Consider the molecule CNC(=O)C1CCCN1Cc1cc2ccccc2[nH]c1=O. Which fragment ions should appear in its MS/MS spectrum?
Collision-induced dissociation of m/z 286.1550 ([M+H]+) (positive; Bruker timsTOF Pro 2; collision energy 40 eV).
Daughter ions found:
158.0605;100 "C10H8NO+",130.0656;39 "C9H8N+",115.0543;3,128.0497;3 "C9H6N+",103.0543;3
